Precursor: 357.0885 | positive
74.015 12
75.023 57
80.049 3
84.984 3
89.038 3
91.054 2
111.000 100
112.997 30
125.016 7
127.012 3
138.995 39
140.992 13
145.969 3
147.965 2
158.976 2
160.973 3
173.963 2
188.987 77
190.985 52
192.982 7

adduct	[M+H]+
neutral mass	356.0807
formula	C15H18Cl2N4O2
fragments	188.987 C8H7Cl2O+, 145.969 C6H4Cl2+, 138.995 C7H4ClO+, 125.016 C7H6Cl+, 111.000 C6H4Cl+
diagnostic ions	125.016 = chlorobenzyl; 91.054 = benzyl/tropylium
rdbe	8
smiles	COc1cc(Cl)c(CN2CC(OC)C(c3c[nH]nn3)C2)cc1Cl
instrument	Bruker timsTOF Pro 2
collision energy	60 eV
ccs	180.9
